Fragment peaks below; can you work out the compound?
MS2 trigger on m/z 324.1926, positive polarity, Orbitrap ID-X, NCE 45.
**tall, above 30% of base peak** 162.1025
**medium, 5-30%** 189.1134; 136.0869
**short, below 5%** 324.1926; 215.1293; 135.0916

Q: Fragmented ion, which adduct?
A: [M+H]+
Q: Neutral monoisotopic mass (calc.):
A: 323.1858
Q: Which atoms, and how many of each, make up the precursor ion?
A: C17H22N7+
Q: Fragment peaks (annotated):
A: 189.1134 C10H13N4+; 162.1025 C9H12N3+; 136.0869 C7H10N3+; 135.0916 C8H11N2+
Q: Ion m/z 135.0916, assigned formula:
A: C8H11N2+
Q: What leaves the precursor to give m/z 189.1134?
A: C7H9N3
Q: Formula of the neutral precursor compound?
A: C17H21N7
Q: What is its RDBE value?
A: 11
Q: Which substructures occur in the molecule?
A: aniline nitrogen, piperazine, pyrazole, pyrimidine
Q: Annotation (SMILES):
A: c1c(C)nc2cc(C)nn2c1N1CCN(c2ncncc2C)CC1
